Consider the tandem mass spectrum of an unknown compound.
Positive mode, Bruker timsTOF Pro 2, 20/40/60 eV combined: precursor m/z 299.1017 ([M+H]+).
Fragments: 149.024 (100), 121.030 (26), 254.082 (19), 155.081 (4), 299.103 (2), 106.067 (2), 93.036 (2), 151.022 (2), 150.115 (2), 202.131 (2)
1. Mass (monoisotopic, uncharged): 298.0954
2. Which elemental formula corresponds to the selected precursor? C16H15N2O4+
3. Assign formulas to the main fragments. 254.082 C15H12NO3+, 149.024 C8H5O3+, 121.030 C7H5O2+
4. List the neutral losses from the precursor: CH3NO (formamide (or NH3 + CO)) to 254.082
5. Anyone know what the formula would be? C16H14N2O4
6. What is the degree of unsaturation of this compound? 11
7. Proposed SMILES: C(=O)(O)c1ccc(C(=O)NC(C(N)=O)c2ccccc2)cc1
8. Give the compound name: 4-{[carbamoyl(phenyl)methyl]carbamoyl}benzoic acid
